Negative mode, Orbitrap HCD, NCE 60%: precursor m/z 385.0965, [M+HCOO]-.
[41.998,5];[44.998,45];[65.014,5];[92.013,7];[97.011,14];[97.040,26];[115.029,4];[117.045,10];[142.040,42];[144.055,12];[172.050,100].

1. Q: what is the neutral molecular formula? C17H16N4O2S
2. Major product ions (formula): 172.050 C9H6N3O-, 144.055 C8H6N3-, 142.040 C8H4N3-, 117.045 C7H5N2-, 97.011 C5H5S-
3. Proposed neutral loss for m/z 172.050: C9H11NO3S
4. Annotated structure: C(=O)(NCCn1ccn2nc(-c3ccco3)cc12)c1cc(C)cs1
